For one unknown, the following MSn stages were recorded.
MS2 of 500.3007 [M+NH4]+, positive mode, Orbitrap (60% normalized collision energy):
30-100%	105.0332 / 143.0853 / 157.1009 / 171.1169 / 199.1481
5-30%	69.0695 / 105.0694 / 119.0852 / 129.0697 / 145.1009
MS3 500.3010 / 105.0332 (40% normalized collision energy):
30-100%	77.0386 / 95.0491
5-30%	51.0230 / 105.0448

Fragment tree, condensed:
C29H42NO6+, minus C22H37NO5 gives C7H5O+
FORMULA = C29H38O6
SMILES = c1cccc(C(=O)OC2C(OC(C)=O)C3CC(O)C4(C)CCC3(C4)C3(C)CC(=O)CC(C)(C)C23)c1
